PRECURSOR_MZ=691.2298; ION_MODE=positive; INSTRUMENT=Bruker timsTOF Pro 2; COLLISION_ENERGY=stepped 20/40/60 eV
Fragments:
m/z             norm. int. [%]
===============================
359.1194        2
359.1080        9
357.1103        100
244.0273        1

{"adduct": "[2M+Na]+", "formula": "C16H19ClN4O2", "smiles": "Cn1c(CNC(=O)N2CC3C(CO)C3C2)nc2cccc(Cl)c21"}
